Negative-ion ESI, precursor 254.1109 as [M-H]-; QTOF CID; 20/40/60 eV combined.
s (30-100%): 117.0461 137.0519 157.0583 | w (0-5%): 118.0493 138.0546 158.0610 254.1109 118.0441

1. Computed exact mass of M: 255.1183
2. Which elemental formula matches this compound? C12H15F2N3O
3. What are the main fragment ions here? 157.0583 C7H7F2N2-, 137.0519 C7H6FN2-, 117.0461 C7H5N2-
4. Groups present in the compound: urea, pyridine
5. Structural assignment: Cc1cc(NC(=O)NC2CC2C)cnc1C(F)F
6. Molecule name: 1-[6-(difluoromethyl)-5-methylpyridin-3-yl]-3-[(1R,2R)-2-methylcyclopropyl]urea
